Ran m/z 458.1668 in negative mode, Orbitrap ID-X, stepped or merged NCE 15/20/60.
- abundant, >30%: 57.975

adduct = [M-H]-
candidate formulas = C22H26FN5O3S (+0.1 ppm), C16H27FN9O2PS (+2.3 ppm), C19H33ClF3N3S2 (-3.4 ppm), C27H23F2N3O2 (-3.8 ppm), C16H28F3N5O5S (-4.9 ppm); 104 CHNOPSFCl formulas within 5 ppm
formula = C22H26FN5O3S
class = Benzene and substituted derivatives / Anilides
smiles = CC1CCN(C(=O)C2CCCN(C(=O)c3nnc(C(=O)Nc4ccc(F)cc4)s3)C2)CC1
